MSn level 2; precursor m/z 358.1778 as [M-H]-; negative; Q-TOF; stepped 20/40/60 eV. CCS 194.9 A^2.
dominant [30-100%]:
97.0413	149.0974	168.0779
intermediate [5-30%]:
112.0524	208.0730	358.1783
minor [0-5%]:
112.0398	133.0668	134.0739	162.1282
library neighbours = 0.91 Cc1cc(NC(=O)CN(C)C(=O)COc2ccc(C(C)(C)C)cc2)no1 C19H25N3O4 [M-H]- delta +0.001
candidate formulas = C13H31Cl2N5O2 (-1.1 ppm), C19H25N3O4 (+1.6 ppm), C17H24F3N3O2 (+8.4 ppm); 50 CHNOPSFCl formulas within 10 ppm
formula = C19H25N3O4
smiles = Cc1cc(NC(=O)CN(C)C(=O)COc2ccc(C(C)C)c(C)c2)no1
name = N-methyl-N-{[(5-methyl-1,2-oxazol-3-yl)carbamoyl]methyl}-2-[3-methyl-4-(propan-2-yl)phenoxy]acetamide
